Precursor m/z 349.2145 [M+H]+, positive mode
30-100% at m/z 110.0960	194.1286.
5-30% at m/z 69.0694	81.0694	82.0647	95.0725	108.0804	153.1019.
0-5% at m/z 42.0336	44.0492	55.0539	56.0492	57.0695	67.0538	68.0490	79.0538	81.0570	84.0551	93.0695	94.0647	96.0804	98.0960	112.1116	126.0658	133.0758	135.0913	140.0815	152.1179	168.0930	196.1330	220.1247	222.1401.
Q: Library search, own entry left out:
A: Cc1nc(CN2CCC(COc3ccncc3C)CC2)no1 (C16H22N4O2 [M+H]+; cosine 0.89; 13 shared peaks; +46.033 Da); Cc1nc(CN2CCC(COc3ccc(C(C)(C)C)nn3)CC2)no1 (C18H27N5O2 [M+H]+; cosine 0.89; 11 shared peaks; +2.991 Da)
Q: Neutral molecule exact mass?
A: 348.2074
Q: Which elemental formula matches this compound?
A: C17H25FN6O
Q: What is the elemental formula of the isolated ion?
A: C17H26FN6O+
Q: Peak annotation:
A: 194.1286 C10H16N3O+; 153.1019 C8H13N2O+; 110.0960 C7H12N+; 108.0804 C7H10N+; 82.0647 C5H8N+
Q: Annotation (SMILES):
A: CCc1ncnc(N(C)CC2CCN(Cc3noc(C)n3)CC2)c1F
Q: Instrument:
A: Orbitrap ID-X
Q: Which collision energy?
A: 60% (normalized)
